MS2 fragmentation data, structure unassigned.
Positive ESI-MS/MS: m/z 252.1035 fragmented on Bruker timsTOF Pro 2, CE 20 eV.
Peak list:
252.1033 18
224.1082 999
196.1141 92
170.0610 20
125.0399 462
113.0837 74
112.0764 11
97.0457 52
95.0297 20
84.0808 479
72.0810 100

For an [M+H-NH3]+ ion, the uncharged species has mass 252.1035 + 16.0193 = 268.1228 Da.
20 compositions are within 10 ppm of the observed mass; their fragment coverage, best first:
C13H17FN2O3 +1.7 ppm, 100%
C7H18FN6O2P +5.5 ppm, 100%
C16H16N2O2 +5.9 ppm, 97%
C8H20N4O4S +8.4 ppm, 97%
C10H18F2N2O4 -2.6 ppm, 78%
Tied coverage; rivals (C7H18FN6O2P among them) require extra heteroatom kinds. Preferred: C13H17FN2O3, +1.7 ppm, RDBE 6.
Working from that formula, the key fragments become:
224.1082 C12H15FNO2+, loss of carbon monoxide (CO)
196.1141 C11H15FNO+, loss of C2O2
125.0399 C7H6FO+, loss of C6H9NO2
113.0837 C6H11NO+, loss of C7H4FO2
97.0457 C6H6F+, loss of C7H9NO3
84.0808 C5H10N+, loss of C8H5FO3
72.0810 C4H10N+, loss of C9H5FO3
Proposed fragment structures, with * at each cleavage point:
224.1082 *C(C)(C)CNC(=O)COc1cccc(F)c1
125.0399 *COc1cccc(F)c1
113.0837 *CC(=O)NCC(*)(C)C
97.0457 *c1cccc(F)c1
Answer: C13H17FN2O3, CC(C)(CNC(=O)COc1cccc(F)c1)C(N)=O
